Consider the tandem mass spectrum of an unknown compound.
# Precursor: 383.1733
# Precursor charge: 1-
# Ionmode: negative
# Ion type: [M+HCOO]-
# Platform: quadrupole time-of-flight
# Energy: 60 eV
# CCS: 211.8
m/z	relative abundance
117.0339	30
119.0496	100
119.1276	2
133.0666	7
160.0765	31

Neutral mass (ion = [M+HCOO]-): 383.1733 - 44.9982 = 338.1751 Da.
Of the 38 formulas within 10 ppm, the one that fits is C19H22N4O2 (+2.4 ppm, RDBE 11).
Assigned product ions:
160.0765 C10H10NO-, loss of C10H13N3O3
133.0666 C9H9O-, loss of C11H14N4O3
119.0496 C8H7O-, loss of C12H16N4O3
117.0339 C8H5O-, loss of C12H18N4O3
Substructures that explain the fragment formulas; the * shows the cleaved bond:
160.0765 *NC(C)c1cc2ccccc2o1
133.0666 *C(*)c1cc2ccccc2o1
119.0496 *c1cc2ccccc2o1
117.0339 *c1cc2ccccc2o1
On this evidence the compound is 1-[1-(1-benzofuran-2-yl)ethyl]-3-(1-methyl-4,5,6,7-tetrahydro-1H-indazol-4-yl)urea (C19H22N4O2), SMILES CC(NC(=O)NC1CCCc2c1cnn2C)c1cc2ccccc2o1.
